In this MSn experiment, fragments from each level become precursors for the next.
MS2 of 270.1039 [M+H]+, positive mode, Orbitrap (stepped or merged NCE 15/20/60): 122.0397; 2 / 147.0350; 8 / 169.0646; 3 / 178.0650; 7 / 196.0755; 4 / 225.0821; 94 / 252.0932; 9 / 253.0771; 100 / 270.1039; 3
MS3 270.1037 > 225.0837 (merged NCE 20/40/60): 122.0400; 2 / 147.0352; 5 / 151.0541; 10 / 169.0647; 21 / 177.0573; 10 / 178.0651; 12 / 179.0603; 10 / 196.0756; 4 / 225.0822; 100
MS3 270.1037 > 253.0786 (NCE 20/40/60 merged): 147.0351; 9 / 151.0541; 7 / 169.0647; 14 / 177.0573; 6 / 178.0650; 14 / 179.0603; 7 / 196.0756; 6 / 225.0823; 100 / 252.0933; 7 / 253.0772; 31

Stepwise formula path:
C15H13FN3O+ -(CH3NO)-> C14H10FN2+
C15H13FN3O+ -(H3N)-> C15H10FN2O+
1. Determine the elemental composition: C15H12FN3O
2. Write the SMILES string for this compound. NC1N=C(c2ccccc2)c2cccc(F)c2NC1=O
